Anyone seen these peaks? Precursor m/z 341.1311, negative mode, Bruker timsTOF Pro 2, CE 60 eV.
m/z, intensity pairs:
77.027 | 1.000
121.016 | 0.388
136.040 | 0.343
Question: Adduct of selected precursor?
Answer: [M-H]-
Question: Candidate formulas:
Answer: C19H19FN2O3 (+1.2 ppm), C11H20F6N2O3 (+1.7 ppm), C14H23ClN6S (-2.8 ppm), C15H25ClF2O4 (-7.5 ppm); 63 CHNOPSFCl formulas within 10 ppm
Question: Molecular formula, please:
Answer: C19H19FN2O3
Question: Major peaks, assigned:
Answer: 136.040 C7H6NO2-; 121.016 C6H3NO2-; 77.027 C5H3N-
Question: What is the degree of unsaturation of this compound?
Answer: 11
Question: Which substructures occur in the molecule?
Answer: ester; amide; methoxy; benzene ring; pyridine; aryl fluoride
Question: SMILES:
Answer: COC(=O)c1cc(C(=O)NC2CCCC2c2ccc(F)cc2)ccn1
